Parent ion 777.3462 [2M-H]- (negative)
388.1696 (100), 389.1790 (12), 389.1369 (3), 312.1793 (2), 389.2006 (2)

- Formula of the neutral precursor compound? C20H27N3O3S
- What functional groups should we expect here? amide, benzene ring, indole, morpholine
- Annotated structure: c1ccc2c(C(=O)N3CCOC4(CCS(=O)(=NC)CC4)C3)c[nH]c2c1CC
- Instrument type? Bruker timsTOF Pro 2
- CE: stepped 20/40/60 eV
